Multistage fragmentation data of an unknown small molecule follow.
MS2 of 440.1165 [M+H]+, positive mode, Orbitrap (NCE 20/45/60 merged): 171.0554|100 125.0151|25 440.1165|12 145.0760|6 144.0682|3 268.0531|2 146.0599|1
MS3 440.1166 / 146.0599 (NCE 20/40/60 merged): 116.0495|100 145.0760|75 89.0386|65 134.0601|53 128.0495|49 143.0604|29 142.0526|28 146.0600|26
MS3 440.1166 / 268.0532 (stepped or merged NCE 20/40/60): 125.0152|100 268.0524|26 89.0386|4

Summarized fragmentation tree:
C26H19ClN3O2+, minus C17H11ClN2O gives C9H8NO+
C26H19ClN3O2+, minus C10H8N2O gives C16H11ClNO+
What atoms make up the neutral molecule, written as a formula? C26H18ClN3O2. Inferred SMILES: O=C(Nc1ccc2ncccc2c1)C(=O)c1cn(Cc2ccc(Cl)cc2)c2ccccc12. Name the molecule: Entasobulin.
